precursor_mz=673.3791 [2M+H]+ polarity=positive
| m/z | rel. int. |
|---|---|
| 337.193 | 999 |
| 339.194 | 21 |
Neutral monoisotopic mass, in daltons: 336.1849. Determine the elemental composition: C18H25FN2O3. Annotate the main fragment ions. 337.193 C18H26FN2O3+. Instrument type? Bruker timsTOF Pro 2. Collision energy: 20 eV. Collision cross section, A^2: 267.0.
